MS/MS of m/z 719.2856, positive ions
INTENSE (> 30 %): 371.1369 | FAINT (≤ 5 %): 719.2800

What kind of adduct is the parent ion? [2M+Na]+. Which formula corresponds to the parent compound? C21H20N2O3. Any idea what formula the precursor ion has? C42H40N4NaO6+. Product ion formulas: 371.1369 C21H20N2NaO3+. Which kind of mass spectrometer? Bruker timsTOF Pro 2. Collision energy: 20/40/60 eV combined. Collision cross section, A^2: 258.8.
